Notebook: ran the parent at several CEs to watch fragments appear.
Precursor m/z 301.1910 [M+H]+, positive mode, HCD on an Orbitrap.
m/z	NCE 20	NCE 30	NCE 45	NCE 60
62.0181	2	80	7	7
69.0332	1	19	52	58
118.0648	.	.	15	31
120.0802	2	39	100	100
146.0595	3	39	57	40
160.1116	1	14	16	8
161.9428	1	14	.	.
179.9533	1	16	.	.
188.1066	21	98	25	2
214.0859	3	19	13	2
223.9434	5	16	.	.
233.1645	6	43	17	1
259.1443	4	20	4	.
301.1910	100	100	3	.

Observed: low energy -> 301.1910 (C18H25N2O2+) base peak; high energy -> 120.0802 (C8H10N+) base peak.
Q: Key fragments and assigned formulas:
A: 259.1443 C15H19N2O2+; 233.1645 C14H21N2O+; 214.0859 C13H12NO2+; 188.1066 C12H14NO+; 160.1116 C11H14N+; 146.0595 C9H8NO+; 120.0802 C8H10N+; 118.0648 C8H8N+
Q: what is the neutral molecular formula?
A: C18H24N2O2
Q: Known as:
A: 1-CYCLOPROPANECARBONYL-N-(3-METHYLBUTYL)-2,3-DIHYDRO-1H-INDOLE-4-CARBOXAMIDE
Q: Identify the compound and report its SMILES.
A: CC(C)CCNC(=O)c1cccc2c1CCN2C(=O)C1CC1
